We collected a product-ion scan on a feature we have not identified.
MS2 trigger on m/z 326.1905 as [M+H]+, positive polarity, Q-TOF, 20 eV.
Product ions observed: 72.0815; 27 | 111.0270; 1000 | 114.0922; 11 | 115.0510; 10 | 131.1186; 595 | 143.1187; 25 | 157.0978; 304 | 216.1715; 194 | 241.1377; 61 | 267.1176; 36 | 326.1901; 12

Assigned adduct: [M+H]+. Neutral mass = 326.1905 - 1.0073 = 325.1832 Da.
26 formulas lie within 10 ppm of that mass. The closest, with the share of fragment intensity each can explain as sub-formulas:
C16H27N3O2S +2.5 ppm, 100%
C13H25F2N3O4 +5.9 ppm, 56%
C9H24FN9OS +7.3 ppm, 76%
The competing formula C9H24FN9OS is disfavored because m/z 115.0510, explained by C16H27N3O2S as C4H7N2O2+, is not a subformula ion of it.
Selected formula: C16H27N3O2S (error +2.5 ppm, RDBE 5).
Explained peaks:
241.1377 C12H21N2OS+, loss of C4H7NO
216.1715 C10H22N3O2+, loss of C6H6S
157.0978 C7H13N2O2+, loss of C9H15NS
131.1186 C6H15N2O+, loss of C10H13NOS
111.0270 C6H7S+, loss of C10H21N3O2
Hit: 3-({[(5-methylthiophen-2-yl)methyl](propan-2-yl)carbamoyl}amino)-N-(propan-2-yl)propanamide, C16H27N3O2S, Cc1ccc(CN(C(=O)NCCC(=O)NC(C)C)C(C)C)s1
